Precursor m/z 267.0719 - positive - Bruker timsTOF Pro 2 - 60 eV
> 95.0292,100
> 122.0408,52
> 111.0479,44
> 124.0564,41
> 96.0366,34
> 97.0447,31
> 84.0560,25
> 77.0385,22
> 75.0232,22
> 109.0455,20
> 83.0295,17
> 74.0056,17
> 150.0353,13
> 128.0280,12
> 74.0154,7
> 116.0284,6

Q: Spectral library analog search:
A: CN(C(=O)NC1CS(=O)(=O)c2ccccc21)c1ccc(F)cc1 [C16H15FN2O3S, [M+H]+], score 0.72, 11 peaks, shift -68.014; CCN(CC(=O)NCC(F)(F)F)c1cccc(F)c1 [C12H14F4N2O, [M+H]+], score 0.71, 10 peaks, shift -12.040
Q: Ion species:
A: [M+H]+
Q: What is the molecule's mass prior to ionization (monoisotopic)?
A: 266.0638
Q: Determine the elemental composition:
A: C11H11FN4OS
Q: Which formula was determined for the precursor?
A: C11H12FN4OS+
Q: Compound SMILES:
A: Cn1cnnc1SCC(=O)Nc1ccc(F)cc1
